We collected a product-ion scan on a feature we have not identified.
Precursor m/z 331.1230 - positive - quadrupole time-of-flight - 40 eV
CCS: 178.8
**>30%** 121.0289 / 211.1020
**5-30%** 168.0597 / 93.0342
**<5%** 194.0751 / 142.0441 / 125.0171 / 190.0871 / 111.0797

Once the [M+H]+ adduct is accounted for, M = 331.1230 - 1.0073 = 330.1157 Da.
Accurate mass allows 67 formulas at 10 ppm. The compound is C16H18N4O2S (+2.0 ppm, 10 rings plus double bonds).
Main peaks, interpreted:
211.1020 C9H15N4S+, loss of C7H4O2
168.0597 C7H10N3S+, loss of C9H9NO2
121.0289 C7H5O2+, loss of C9H14N4S
93.0342 C6H5O+, loss of C10H14N4OS
Solution: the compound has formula C16H18N4O2S and SMILES O=C(c1ccc(O)cc1)N1CCN(c2nnc(C3CC3)s2)CC1.
